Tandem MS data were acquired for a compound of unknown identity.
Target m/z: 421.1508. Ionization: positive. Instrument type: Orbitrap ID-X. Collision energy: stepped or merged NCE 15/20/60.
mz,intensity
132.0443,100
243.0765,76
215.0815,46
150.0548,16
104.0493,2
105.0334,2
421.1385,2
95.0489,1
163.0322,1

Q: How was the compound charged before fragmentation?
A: [M+H]+
Q: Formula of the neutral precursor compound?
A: C22H20N4O5
Q: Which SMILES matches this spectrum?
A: c1ccc2c(c1)c(=O)n(C1CC1)c(=O)n2Cc1nc(-c2cc(OC)ccc2OC)no1
